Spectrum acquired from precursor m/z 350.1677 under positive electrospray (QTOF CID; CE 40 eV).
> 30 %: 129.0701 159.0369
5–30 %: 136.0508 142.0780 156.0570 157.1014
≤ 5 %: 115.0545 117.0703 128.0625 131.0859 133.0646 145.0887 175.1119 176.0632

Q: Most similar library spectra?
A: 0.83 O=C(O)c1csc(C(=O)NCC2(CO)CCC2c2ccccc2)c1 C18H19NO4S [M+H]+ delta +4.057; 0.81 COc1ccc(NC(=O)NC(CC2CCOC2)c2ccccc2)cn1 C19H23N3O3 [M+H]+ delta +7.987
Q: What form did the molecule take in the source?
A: [M+H]+
Q: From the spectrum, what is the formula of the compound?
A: C18H21F2N3O2
Q: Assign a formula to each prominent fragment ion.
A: 159.0369 C6H5F2N2O+; 136.0508 C6H6N3O+; 129.0701 C10H9+
Q: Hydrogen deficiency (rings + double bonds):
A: 9
Q: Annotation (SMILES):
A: CCC1(CNC(=O)c2cnn(C)c2C(F)F)OCCc2ccccc21
Q: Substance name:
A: 5-(difluoromethyl)-N-[(1-ethyl-3,4-dihydro-1H-2-benzopyran-1-yl)methyl]-1-methyl-1H-pyrazole-4-carboxamide
